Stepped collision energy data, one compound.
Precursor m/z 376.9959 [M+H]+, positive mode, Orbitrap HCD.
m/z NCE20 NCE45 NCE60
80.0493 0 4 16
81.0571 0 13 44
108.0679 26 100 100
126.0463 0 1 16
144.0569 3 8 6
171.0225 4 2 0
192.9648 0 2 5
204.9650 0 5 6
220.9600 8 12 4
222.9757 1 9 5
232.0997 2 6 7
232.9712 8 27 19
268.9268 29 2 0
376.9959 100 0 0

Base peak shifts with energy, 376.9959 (C16H14BrN2O2S+) first, then 108.0679 (C6H8N2+) at the top of the ramp.
Question: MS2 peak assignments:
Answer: 268.9268 C10H6BrO2S+; 126.0463 C10H6+; 108.0679 C6H8N2+; 80.0493 C5H6N+
Question: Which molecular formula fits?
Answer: C16H13BrN2O2S
Question: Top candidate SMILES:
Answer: c1ccc(NS(=O)(=O)c2ccc(Br)c3ccccc23)nc1C
